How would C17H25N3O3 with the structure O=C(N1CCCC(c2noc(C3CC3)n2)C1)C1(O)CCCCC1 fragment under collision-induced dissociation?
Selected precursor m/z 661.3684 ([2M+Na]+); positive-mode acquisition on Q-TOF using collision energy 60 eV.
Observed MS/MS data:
• 121.0630;8 C6H10NaO+
• 216.1110;94 C10H15N3NaO+
• 244.1057;8 C11H15N3NaO2+
• 342.1790;100 C17H25N3NaO3+
